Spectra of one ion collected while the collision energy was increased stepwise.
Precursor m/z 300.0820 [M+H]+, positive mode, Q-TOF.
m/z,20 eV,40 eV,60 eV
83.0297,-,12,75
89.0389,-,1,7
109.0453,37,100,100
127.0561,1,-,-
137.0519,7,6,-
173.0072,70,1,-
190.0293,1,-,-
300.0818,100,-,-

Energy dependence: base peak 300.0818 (C12H15FN3O3S+) at low CE -> 109.0453 (C7H6F+) at high CE.
Q: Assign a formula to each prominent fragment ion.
173.0072 C7H6FO2S+, 109.0453 C7H6F+
Molecular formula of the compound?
C12H14FN3O3S
SMILES:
Cc1ccc(S(=O)(=O)Nc2nnc(C(C)C)o2)cc1F
